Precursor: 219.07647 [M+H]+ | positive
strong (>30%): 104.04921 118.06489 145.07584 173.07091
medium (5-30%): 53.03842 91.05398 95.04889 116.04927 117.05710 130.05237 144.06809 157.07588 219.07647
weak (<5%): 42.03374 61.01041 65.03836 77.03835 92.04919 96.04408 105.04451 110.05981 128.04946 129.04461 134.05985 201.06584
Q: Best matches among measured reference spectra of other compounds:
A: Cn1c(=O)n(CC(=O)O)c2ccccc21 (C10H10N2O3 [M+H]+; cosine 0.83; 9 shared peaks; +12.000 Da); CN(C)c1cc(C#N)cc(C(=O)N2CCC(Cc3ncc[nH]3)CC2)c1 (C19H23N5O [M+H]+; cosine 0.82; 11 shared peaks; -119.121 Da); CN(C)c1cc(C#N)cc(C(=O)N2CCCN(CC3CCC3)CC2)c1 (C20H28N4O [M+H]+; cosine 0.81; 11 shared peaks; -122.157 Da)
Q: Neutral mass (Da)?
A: 218.0691
Q: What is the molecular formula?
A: C11H10N2O3
Q: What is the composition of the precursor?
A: C11H11N2O3+
Q: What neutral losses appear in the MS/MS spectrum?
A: H2O (water) to 201.06584; CH2O2 (formic acid (or H2O + CO)) to 173.07091
Q: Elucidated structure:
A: Cc1ccc2c(=O)c(C(=O)O)cn(C)c2n1
Q: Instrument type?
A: Orbitrap ID-X
Q: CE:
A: NCE 60
